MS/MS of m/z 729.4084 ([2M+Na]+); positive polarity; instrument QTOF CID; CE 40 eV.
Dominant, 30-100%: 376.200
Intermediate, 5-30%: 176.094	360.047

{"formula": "C21H27N3O2"}
